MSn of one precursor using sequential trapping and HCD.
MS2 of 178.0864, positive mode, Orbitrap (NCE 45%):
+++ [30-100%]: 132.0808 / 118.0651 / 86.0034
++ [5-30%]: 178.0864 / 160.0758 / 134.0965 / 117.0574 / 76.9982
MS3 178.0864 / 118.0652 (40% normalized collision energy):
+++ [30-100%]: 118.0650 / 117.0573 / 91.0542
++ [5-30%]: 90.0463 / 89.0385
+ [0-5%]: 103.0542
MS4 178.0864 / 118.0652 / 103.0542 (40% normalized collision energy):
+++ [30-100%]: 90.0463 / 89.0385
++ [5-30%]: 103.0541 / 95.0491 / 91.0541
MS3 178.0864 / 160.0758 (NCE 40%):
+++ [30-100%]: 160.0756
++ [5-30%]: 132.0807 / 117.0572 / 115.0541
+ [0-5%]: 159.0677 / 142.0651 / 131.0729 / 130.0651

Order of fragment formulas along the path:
C10H12NO2+, minus C2H4O2 gives C8H8N+, minus HN gives C8H7+
C10H12NO2+, minus H2O gives C10H10NO+
1. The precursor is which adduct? [M+H]+
2. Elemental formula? C10H11NO2
3. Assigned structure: Cc1ccncc1C1CC1C(=O)O
